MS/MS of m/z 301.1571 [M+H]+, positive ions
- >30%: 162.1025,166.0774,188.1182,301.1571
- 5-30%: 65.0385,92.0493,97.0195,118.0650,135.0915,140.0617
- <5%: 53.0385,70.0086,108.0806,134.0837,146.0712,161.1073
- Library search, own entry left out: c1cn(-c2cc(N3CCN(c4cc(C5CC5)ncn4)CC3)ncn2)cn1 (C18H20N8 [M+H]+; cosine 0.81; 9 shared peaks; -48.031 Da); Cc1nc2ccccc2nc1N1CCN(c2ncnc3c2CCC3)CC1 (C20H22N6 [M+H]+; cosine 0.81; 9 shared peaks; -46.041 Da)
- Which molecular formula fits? C15H17FN6
- Can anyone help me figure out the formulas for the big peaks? 188.1182 C11H14N3+; 166.0774 C8H9FN3+; 162.1025 C9H12N3+
- Proposed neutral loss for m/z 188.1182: C4H4FN3
- Detected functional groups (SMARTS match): piperazine; pyrimidine; aryl fluoride
- Structure, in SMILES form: Fc1cncnc1N1CCN(c2cc(C3CC3)ncn2)CC1
- Instrument: Orbitrap ID-X, MSn scans merged into one pseudo-MS2
- Energy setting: stepped or merged NCE 20/40/45/60
